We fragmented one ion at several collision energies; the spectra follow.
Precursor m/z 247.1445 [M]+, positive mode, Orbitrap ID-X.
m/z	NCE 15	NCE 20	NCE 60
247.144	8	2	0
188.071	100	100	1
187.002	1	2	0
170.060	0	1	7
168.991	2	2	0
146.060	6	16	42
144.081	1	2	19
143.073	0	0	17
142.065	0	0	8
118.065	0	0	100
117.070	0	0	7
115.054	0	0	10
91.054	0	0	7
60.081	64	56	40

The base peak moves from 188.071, C11H10NO2+, at the lowest energy to 118.065, C8H8N+, at the highest.
1. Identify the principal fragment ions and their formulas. 188.071 C11H10NO2+, 144.081 C10H10N+, 143.073 C10H9N+, 118.065 C8H8N+, 60.081 C3H10N+
2. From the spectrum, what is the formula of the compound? C14H19N2O2+
3. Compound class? Amino acids, peptides, and analogues
4. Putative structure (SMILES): C[N+](C)(C)C(Cc1c[nH]c2ccccc12)C(=O)O
5. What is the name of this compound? Hypaphorine
